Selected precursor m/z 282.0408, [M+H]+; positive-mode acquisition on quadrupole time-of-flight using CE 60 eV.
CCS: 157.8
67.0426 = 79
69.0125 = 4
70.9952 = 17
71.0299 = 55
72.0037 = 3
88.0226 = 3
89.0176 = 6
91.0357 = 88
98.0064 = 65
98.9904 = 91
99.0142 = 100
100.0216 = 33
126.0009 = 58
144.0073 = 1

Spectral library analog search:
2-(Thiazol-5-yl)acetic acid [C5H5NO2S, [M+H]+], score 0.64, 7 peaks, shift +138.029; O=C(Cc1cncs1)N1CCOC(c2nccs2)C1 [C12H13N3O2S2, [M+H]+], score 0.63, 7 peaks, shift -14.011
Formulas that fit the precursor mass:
C10H10F3NO3S (+0.6 ppm), C15H8ClN3O (-7.4 ppm), C9H16NO3PS2 (+9.3 ppm), C6H12ClF3N3O2P (+9.8 ppm); 45 CHNOPSFCl formulas within 10 ppm
Based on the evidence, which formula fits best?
C10H10F3NO3S
Annotate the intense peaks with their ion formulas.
99.0142 C4H5NS+, 98.9904 C4H3OS+, 91.0357 C4H5F2+
Molecular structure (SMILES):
C(C(=O)Nc1cc(C(=O)O)cs1)C(C)C(F)(F)F
